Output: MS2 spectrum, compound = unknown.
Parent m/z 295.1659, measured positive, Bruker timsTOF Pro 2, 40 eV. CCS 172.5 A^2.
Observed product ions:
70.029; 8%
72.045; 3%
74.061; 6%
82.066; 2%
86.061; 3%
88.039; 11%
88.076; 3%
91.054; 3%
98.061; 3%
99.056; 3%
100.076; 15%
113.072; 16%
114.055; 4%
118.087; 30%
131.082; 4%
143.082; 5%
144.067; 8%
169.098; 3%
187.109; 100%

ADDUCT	[M+H]+
FORMULA	C15H22N2O4
SMILES	Cc1ccc(OCCNC(=O)N2CCOC(CO)C2)cc1
NAME	2-(hydroxymethyl)-N-[2-(4-methylphenoxy)ethyl]morpholine-4-carboxamide
